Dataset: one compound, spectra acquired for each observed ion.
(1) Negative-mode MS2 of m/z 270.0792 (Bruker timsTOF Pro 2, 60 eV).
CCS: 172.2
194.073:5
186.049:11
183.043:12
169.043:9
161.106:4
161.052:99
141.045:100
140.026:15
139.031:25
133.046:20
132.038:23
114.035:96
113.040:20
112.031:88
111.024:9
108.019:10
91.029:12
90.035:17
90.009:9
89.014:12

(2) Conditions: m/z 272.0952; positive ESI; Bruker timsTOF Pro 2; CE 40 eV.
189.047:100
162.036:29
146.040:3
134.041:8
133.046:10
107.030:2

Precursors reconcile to 271.0865 from 270.0792 as [M-H]-; 271.0879 from 272.0952 as [M+H]+.
Molecular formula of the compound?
C13H10FN5O
Annotated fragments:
from the [M+H]+ precursor, 189.047 C10H6FN2O+
Structure, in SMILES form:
O=C(Nc1cn[nH]c1)c1c[nH]nc1-c1ccccc1F
